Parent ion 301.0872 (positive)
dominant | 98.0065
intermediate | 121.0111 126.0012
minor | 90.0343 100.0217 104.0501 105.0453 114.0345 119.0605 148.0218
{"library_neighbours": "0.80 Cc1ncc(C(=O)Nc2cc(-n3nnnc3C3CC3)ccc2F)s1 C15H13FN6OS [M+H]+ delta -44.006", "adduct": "[M+H]+", "formula": "C13H12N6OS", "smiles": "Cc1ncc(C(=O)Nc2cccc(-n3nnnc3C)c2)s1", "instrument": "Bruker timsTOF Pro 2", "collision_energy": "60 eV", "ccs": "177.0"}
